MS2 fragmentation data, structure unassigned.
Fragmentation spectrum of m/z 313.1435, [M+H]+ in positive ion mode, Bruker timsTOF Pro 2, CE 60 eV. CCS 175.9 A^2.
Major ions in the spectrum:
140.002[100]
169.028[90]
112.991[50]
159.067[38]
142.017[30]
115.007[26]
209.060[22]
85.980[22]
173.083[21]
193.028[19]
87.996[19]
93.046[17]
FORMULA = C14H21ClN4O2
NAME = 5-chloro-2,4-bis(3-methoxy-3-methylazetidin-1-yl)pyrimidine
SMILES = COC1(C)CN(c2ncc(Cl)c(N3CC(C)(OC)C3)n2)C1
